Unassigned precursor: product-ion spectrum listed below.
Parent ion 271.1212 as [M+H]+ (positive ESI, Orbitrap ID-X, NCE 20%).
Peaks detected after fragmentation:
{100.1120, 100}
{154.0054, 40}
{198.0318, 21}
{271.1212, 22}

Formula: C13H19ClN2O2. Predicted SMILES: CCN(CC)CCOC(=O)c1ccc(N)cc1Cl. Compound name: Chloroprocaine.
